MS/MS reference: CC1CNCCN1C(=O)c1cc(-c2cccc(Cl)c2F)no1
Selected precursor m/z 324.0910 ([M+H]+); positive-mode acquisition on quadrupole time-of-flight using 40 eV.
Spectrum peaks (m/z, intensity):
WEAK: 72.0458 [C3H6NO+]; 84.0820 [C5H10N+]; 223.0074 [C10H5ClFN2O+]; 223.9914 [C10H4ClFNO2+]; 267.0335 [C12H9ClFN2O2+]
MEDIUM: 112.0767 [C6H10NO+]
STRONG: 168.0024 [C8H4ClFN+]; 195.9970 [C9H4ClFNO+]
Collision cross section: 187.2
